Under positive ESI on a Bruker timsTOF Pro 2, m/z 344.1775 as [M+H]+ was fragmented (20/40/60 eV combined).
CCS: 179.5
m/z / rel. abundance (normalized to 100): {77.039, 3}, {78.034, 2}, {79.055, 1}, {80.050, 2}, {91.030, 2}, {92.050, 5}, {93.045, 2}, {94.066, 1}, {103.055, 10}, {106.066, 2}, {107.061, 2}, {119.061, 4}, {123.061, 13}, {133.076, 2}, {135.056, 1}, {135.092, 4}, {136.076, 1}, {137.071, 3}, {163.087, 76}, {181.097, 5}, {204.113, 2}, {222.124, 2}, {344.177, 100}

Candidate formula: C19H22FN3O2. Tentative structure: CN(CCc1ccc(F)cc1)C(=O)c1cc(N2CCOCC2)ccn1.
